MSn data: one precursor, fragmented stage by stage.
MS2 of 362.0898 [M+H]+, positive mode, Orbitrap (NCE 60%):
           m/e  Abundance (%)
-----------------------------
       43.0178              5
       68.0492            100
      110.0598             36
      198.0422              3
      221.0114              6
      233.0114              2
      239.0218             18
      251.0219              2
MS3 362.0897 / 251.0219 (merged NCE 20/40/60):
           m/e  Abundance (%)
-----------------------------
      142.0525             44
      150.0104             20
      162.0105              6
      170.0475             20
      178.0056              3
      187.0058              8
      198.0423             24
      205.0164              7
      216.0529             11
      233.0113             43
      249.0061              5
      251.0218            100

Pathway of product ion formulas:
C17H17ClN3O4+, minus C6H9NO gives C11H8ClN2O3+
formula: C17H16ClN3O4
smiles: COC(=O)c1c(NCc2c(C)noc2C)c2cccc(Cl)c2[nH]c1=O
